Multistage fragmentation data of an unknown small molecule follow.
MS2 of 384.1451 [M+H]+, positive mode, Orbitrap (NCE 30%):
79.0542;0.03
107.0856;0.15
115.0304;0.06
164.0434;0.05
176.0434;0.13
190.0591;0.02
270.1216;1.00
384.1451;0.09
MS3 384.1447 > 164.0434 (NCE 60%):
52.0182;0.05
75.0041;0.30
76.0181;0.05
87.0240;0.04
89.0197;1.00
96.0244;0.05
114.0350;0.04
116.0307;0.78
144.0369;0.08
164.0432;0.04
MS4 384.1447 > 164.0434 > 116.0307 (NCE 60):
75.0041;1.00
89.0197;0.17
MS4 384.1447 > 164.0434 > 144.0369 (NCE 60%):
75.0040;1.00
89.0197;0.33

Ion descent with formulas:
C17H18F4N5O+ -(C12H13FN2O)-> C5H5F3N3+ -(FHN2)-> C5H4F2N+
C17H18F4N5O+ -(C12H13FN2O)-> C5H5F3N3+ -(FH)-> C5H4F2N3+
{"formula": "C17H17F4N5O", "smiles": "Fc1cnc(OCC23CCCC2CN(c2ccc(C(F)(F)F)nn2)C3)nc1"}
